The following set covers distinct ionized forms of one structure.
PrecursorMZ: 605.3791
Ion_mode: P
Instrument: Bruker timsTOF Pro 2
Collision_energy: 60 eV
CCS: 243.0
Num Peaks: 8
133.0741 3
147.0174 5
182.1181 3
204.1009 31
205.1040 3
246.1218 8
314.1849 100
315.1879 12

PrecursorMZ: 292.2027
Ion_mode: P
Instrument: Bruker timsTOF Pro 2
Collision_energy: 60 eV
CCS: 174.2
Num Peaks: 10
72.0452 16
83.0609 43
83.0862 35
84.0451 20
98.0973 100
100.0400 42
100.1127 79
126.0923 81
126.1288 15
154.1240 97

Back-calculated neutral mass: 291.1949 from 605.3791 as [2M+Na]+; 291.1954 from 292.2027 as [M+H]+.
{"formula": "C16H25N3O2", "fragments": "from the [M+H]+ precursor, 154.1240 C9H16NO+, 126.0923 C7H12NO+, 100.1127 C6H14N+, 98.0973 C6H12N+, 83.0609 C4H7N2+", "smiles": "C1CCCN(C(=O)CCc2nc(C3CCCC3)no2)CC1", "name": "1-(azepan-1-yl)-3-(3-cyclopentyl-1,2,4-oxadiazol-5-yl)propan-1-one"}
